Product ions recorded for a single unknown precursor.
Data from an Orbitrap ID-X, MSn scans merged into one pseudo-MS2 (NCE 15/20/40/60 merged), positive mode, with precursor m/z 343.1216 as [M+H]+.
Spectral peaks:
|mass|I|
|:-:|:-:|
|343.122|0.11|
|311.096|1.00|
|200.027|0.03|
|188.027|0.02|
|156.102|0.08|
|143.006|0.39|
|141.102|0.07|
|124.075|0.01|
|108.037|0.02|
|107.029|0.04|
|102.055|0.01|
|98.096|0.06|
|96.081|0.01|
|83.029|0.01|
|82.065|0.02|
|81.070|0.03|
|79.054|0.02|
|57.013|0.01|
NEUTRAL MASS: 342.1146
PRECURSOR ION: C16H21ClFN2O3+
FRAGMENTS: 311.096 C15H17ClFN2O2+; 156.102 C8H14NO2+; 143.006 C7H5ClF+; 141.102 C7H13N2O+; 107.029 C7H4F+; 98.096 C6H12N+; 81.070 C6H9+
NEUTRAL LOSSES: CH4O (methanol) to 311.096
FORMULA: C16H20ClFN2O3
RDBE: 7
GROUPS: amide, methoxy, carbamate, benzene ring, piperidine, aryl fluoride, aryl chloride
SMILES: COC(=O)N1CCC(CNC(=O)Cc2c(F)cccc2Cl)CC1
